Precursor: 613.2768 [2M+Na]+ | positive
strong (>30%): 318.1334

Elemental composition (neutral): C16H17N5O. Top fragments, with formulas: 318.1334 C16H17N5NaO+. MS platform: Bruker timsTOF Pro 2. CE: 20 eV. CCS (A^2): 237.0.
